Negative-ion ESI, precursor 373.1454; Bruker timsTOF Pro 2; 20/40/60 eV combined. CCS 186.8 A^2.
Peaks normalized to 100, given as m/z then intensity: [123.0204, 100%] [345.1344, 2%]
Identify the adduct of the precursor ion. [M-H]-
Candidate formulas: C17H22N6O2S (+0.5 ppm), C25H18N4 (-1.3 ppm), C9H18F4N10O2 (-6.3 ppm), C10H23FN6O8 (-9.3 ppm), C14H18N10O3 (-9.8 ppm); 104 CHNOPSFCl formulas within 10 ppm
Formula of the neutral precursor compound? C17H22N6O2S
Top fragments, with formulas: 123.0204 C5H3N2O2-
What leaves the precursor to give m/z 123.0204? C12H18N4S
Q: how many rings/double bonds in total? 10
Substructures: amide, secondary amine, piperidine, thiophene
Best-matching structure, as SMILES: NC(=O)Cn1cc(C(=O)N(Cc2ccsc2)C2CC23CCNCC3)nn1
